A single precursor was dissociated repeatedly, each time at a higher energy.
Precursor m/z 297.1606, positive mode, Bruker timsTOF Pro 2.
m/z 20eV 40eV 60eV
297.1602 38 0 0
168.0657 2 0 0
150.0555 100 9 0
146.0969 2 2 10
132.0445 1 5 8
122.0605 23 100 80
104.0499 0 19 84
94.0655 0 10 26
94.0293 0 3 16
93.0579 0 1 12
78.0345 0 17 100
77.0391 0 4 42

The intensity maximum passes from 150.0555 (C8H8NO2+) at low energy to 78.0345 (C5H4N+) at high energy.
- Precursor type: [M+H]+
- Note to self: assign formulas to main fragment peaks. 150.0555 C8H8NO2+, 122.0605 C7H8NO+, 104.0499 C7H6N+, 94.0655 C6H8N+, 94.0293 C5H4NO+, 93.0579 C6H7N+, 78.0345 C5H4N+, 77.0391 C6H5+
- Provide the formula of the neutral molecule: C18H20N2O2
- Give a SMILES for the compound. CCOc1cccnc1C(=O)N1CCc2cc(C)c(C)cc21
